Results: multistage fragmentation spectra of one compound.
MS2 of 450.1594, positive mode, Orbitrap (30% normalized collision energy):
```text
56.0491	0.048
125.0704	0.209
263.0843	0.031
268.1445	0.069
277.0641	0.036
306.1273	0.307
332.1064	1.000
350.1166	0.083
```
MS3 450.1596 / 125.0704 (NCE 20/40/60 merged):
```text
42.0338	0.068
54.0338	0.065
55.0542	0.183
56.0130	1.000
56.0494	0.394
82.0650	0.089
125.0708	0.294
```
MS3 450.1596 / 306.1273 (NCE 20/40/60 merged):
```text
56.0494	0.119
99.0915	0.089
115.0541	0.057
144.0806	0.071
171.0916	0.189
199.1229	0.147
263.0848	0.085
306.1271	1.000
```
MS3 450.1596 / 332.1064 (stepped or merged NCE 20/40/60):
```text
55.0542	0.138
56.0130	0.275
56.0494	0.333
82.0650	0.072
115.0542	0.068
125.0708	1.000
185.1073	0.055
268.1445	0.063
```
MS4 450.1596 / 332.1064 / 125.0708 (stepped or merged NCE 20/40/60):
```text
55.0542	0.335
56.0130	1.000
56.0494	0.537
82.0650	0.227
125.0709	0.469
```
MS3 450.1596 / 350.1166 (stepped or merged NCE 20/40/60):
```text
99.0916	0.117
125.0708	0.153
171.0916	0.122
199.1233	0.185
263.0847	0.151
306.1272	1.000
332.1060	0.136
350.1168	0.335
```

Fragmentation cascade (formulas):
C23H24N5O3S+, minus C17H15N3O2S gives C6H9N2O+
C23H24N5O3S+, minus C8H4N2O gives C15H20N3O2S+
C23H24N5O3S+, minus C7H6N2 gives C16H18N3O3S+, minus C10H9NO2S gives C6H9N2O+
C23H24N5O3S+, minus CH10NO2S gives C22H14N4O+
1. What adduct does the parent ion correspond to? [M+H]+
2. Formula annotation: C23H23N5O3S
3. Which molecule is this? N-(3-CYANOPHENYL)-4-(4-METHYL-1,1-DIOXIDO-5-PHENYL-3-ISOTHIAZOLYL)-1,4-DIAZEPANE-1-CARBOXAMIDE
4. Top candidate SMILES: CC1=C(c2ccccc2)S(=O)(=O)N=C1N1CCCN(C(=O)Nc2cccc(C#N)c2)CC1
